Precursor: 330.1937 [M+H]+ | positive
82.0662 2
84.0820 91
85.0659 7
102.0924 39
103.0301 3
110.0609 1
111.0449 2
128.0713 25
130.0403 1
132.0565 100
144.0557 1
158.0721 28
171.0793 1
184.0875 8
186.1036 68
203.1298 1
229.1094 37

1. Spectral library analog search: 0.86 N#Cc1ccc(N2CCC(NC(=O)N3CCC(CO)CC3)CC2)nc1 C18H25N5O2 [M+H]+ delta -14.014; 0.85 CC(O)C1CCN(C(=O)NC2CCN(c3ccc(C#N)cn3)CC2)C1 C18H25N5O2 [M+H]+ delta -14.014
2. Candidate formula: C17H23N5O2
3. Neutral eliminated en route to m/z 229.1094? C5H11NO
4. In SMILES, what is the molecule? C(=O)(NC1CCN(c2ccc(C#N)cn2)CC1)N1CCCC(O)C1
5. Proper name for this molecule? N-[1-(5-cyanopyridin-2-yl)piperidin-4-yl]-3-hydroxypiperidine-1-carboxamide
6. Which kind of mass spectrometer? Bruker timsTOF Pro 2
7. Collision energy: 40 eV
8. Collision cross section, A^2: 182.4
